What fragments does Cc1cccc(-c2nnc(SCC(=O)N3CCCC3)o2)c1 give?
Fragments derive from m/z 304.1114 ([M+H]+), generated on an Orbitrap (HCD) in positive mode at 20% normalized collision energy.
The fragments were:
dominant, 30-100% | 72.081 [C4H10N+] / 144.048 [C6H10NOS+] / 173.071 / 233.038 [C11H9N2O2S+] / 304.112 [C15H18N3O2S+]
intermediate, 5-30% | 98.060 [C5H8NO+] / 161.071 [C9H9N2O+] / 187.054
